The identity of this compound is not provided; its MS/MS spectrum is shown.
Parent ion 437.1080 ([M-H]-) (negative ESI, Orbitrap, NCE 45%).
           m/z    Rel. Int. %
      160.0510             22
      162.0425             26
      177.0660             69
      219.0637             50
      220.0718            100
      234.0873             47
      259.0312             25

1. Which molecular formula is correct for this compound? C19H17F3N4O5
2. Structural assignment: COc1c(C)cnc2c1c(=O)n(CC(=O)Nc1ccc(OC(F)(F)F)cc1)c(=O)n2C
